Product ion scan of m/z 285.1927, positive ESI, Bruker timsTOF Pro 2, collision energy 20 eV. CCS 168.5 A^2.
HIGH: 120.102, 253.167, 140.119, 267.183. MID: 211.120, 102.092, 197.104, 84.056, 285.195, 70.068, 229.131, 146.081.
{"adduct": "[M+H]+", "formula": "C13H24N4O3", "fragments": "267.183 C13H23N4O2+; 253.167 C12H21N4O2+; 211.120 C9H15N4O2+; 197.104 C8H13N4O2+; 140.119 C7H14N3+; 120.102 C5H14NO2+; 102.092 C5H12NO+; 84.056 C3H6N3+", "smiles": "COCCC(CO)NC(=O)Nc1cnn(C(C)(C)C)c1"}
